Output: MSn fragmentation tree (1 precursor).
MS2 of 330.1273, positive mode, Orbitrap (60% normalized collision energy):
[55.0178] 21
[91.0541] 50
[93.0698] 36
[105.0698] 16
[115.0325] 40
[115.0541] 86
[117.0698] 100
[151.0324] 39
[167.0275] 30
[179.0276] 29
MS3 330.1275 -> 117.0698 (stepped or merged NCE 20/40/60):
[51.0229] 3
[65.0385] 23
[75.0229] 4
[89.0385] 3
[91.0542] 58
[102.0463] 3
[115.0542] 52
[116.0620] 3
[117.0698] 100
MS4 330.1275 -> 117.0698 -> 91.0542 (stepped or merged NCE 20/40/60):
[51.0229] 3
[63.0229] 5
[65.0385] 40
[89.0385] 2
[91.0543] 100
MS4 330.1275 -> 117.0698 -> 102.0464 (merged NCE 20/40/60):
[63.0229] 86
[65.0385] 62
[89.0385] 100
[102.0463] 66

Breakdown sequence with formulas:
C17H20N3O2S+ -(C8H11N3O2S)-> C9H9+ -(C2H2)-> C7H7+
C17H20N3O2S+ -(C8H11N3O2S)-> C9H9+ -(CH3)-> C8H6+
Adduct: [M+H]+
Formula: C17H19N3O2S
Smiles: Cc1cn2c(=O)cc(CNC(CO)c3ccccc3C)nc2s1
